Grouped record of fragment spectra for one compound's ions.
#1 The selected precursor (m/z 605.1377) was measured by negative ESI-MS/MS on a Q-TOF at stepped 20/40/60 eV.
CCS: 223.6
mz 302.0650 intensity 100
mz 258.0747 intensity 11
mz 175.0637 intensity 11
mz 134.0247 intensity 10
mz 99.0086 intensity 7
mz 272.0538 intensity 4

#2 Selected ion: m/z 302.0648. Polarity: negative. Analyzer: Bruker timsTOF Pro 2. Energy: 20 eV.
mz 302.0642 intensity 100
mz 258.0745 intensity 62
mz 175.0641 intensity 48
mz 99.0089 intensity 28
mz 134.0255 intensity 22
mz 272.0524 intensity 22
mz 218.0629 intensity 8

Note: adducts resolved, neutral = 303.0725 from 605.1377 as [2M-H]-; 303.0721 from 302.0648 as [M-H]-.
{"formula": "C13H12F3NO4", "fragments": "from the [2M-H]- precursor, 302.0650 C13H11F3NO4-, 258.0747 C12H11F3NO2-, 175.0637 C10H9NO2-, 134.0247 C7H4NO2-, 99.0086 C4H3O3-", "name": "5-oxo-1-[4-(2,2,2-trifluoroethoxy)phenyl]pyrrolidine-3-carboxylic acid", "smiles": "O=C(O)C1CC(=O)N(c2ccc(OCC(F)(F)F)cc2)C1"}
